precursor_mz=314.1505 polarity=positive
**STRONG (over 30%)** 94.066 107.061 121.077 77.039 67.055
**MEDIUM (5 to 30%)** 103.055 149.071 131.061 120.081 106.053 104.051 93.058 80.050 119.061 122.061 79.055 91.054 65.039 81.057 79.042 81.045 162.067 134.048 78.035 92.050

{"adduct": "[M+H]+", "candidate_formulas": "C17H19N3O3 (+1.9 ppm), C13H23F3NO2P (+4.4 ppm), C13H25ClFNO4 (-7.6 ppm); 35 CHNOPSFCl formulas within 10 ppm", "formula": "C17H19N3O3", "fragments": "121.077 C7H9N2+; 107.061 C6H7N2+; 77.039 C6H5+", "diagnostic_ions": "120.081 = phenylalanine immonium, 91.054 = benzyl/tropylium, 77.039 = phenyl", "smiles": "CC(C)c1ncncc1C(=O)NC(Cc1ccccc1)C(=O)O", "instrument": "Bruker timsTOF Pro 2", "collision_energy": "60 eV", "ccs": "176.3"}
